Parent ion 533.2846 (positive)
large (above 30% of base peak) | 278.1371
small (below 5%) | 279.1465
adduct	[2M+Na]+
neutral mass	255.1471
formula	C13H21NO4
instrument	Bruker timsTOF Pro 2
collision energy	40 eV
ccs	221.6
